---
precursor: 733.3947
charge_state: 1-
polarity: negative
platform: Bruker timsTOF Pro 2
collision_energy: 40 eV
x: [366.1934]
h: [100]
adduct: [2M-H]-
formula: C20H25N5O2
precursor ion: C40H49N10O4-
fragments: 366.1934 C20H24N5O2-
